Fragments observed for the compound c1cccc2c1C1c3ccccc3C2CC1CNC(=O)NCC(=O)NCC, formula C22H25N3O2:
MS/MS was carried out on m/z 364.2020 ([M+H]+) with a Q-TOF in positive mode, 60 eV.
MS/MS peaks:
Masse 219.122, Int. 2; Masse 217.101, Int. 3 [C17H13+]; Masse 205.102, Int. 2 [C16H13+]; Masse 204.092, Int. 14 [C16H12+]; Masse 203.091, Int. 2; Masse 203.088, Int. 3 [C16H11+]; Masse 203.083, Int. 5; Masse 191.086, Int. 23 [C15H11+]; Masse 191.081, Int. 5 [C10H11N2O2+]; Masse 179.076, Int. 2; Masse 178.078, Int. 100 [C14H10+]; Masse 103.087, Int. 53 [C4H11N2O+]; Masse 91.054, Int. 14 [C7H7+]; Masse 85.074, Int. 4
